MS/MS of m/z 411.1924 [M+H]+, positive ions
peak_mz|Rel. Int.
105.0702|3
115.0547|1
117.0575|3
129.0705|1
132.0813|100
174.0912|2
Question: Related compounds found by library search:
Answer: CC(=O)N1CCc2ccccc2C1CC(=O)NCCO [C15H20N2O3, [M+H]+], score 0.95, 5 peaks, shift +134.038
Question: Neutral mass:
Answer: 410.1842
Question: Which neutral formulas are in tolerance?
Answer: C23H26N2O5 (+2.3 ppm), C13H24F2N8O5 (+3.3 ppm), C12H26N8O8 (-5.5 ppm); 126 CHNOPSFCl formulas within 10 ppm
Question: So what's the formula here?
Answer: C23H26N2O5
Question: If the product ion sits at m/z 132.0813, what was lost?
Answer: C14H17NO5
Question: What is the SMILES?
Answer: O(CC(=O)O)c1ccc(CCNC(=O)CC2c3ccccc3CCN2C(C)=O)cc1
Question: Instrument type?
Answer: Bruker timsTOF Pro 2
Question: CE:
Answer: 60 eV
Question: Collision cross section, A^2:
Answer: 190.2
